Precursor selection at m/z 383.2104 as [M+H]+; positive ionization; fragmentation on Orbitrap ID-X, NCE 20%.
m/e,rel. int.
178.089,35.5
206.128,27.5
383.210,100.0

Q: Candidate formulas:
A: C12H31N8O2PS (+0.8 ppm), C16H32F2N4S2 (-1.4 ppm), C17H34O7S (+1.6 ppm), C18H30N4O3S (-1.9 ppm); 27 CHNOPSFCl formulas within 5 ppm
Q: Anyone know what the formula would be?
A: C18H30N4O3S
Q: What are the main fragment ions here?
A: 206.128 C11H16N3O+; 178.089 C7H16NO2S+
Q: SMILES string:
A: O=C(Nc1cn(C)nc1C1CCCCC1)N1CCCC(CS(C)(=O)=O)C1
